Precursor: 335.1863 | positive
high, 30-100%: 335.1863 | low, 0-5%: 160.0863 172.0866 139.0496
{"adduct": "[M+H]+", "candidate_formulas": "C20H30S2 (+0.4 ppm), C20H22N4O (-1.0 ppm), C14H27ClF4N2 (-2.6 ppm), C17H31FOS2 (-3.0 ppm), C8H25F2N8O2P (-4.8 ppm); 16 CHNOPSFCl formulas within 5 ppm", "formula": "C20H22N4O", "fragments": "172.0866 C10H10N3+, 160.0863 C9H10N3+", "smiles": "c1ccnc(-c2cc(CNC(=O)C(CC)c3ccccc3)n(C)n2)c1", "instrument": "Orbitrap ID-X", "collision_energy": "20% (normalized)"}
